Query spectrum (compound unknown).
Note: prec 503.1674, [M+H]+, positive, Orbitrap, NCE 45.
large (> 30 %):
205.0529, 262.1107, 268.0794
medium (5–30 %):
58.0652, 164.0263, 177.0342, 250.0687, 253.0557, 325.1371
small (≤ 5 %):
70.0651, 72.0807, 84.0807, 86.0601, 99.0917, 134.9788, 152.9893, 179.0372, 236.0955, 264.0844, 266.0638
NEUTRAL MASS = 502.1594
PRECURSOR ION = C28H28ClN4OS+
FRAGMENTS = 268.0794 C16H14NOS+; 262.1107 C14H17ClN3+; 205.0529 C11H10ClN2+
FORMULA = C28H27ClN4OS
RDBE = 17
GROUPS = tertiary amine, aniline nitrogen, benzene ring, pyridine, aryl chloride
SMILES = Cc1ccc(NCCN(C)CCNc2ccnc3cc(Cl)ccc23)c2c(=O)c3ccccc3sc12
